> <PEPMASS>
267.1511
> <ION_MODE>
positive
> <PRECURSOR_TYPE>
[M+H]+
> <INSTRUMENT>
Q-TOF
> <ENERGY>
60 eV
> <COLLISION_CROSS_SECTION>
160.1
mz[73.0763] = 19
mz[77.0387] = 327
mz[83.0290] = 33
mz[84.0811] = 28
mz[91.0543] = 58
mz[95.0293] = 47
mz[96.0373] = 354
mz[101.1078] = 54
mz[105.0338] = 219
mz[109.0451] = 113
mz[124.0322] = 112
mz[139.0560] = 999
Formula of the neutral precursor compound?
C14H19FN2O2
What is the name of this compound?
1-(1,4-diazepan-1-yl)-2-(3-fluoro-4-methoxyphenyl)ethan-1-one
Structure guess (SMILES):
c1cc(CC(=O)N2CCCNCC2)cc(F)c1OC
